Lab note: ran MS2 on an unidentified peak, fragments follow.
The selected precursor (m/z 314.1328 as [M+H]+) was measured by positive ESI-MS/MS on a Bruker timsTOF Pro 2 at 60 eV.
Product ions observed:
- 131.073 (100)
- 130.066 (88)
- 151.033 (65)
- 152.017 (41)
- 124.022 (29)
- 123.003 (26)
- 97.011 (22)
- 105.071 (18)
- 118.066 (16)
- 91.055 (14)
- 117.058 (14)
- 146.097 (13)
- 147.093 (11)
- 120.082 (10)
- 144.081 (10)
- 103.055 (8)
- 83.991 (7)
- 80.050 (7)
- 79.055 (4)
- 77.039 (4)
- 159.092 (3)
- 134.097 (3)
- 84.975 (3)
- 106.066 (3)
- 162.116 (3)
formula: C17H19N3OS
smiles: CN1CCN(C(=O)c2csc(C3CC3)n2)Cc2ccccc21
name: 4-(2-cyclopropyl-1,3-thiazole-4-carbonyl)-1-methyl-2,3,4,5-tetrahydro-1H-1,4-benzodiazepine
